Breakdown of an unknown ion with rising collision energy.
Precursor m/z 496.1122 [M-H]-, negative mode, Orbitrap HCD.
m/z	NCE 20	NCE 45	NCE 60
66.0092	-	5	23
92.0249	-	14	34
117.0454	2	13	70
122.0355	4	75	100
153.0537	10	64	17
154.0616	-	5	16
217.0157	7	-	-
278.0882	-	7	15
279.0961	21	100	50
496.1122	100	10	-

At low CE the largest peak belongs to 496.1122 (C23H22N5O4S2-); by high CE, 122.0355 (C5H4N3O-) is largest.
{"formula": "C23H23N5O4S2", "smiles": "CCc1ccc(-c2csc(Nc3ccc(S(=O)(=O)Nc4cc(OC)nc(OC)n4)cc3)n2)cc1"}
